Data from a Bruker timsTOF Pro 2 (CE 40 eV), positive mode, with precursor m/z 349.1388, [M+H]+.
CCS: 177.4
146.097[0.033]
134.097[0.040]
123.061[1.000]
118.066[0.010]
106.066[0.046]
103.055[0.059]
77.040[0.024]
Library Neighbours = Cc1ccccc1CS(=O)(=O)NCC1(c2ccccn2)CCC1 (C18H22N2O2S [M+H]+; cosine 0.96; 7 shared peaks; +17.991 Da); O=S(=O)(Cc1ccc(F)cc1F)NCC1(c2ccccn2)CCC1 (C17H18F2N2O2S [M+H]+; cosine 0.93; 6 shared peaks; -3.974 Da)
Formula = C18H21FN2O2S
Smiles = Cc1ccc(CS(=O)(=O)NCC2(c3ccccn3)CCC2)c(F)c1
